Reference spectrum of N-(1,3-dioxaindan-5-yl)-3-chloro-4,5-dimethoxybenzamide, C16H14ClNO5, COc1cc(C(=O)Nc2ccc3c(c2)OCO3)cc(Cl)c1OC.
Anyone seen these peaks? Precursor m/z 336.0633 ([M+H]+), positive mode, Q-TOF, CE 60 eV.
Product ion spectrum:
<x>65.039 75.023 77.039 79.054 93.033 100.008 108.057 111.000 121.029 125.987 128.002 136.040 140.974 142.990 154.990 155.998 199.016</x>
<i>22 18 86 26 34 38 69 60 40 48 48 28 25 18 94 100 38</i>
Collision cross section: 178.3
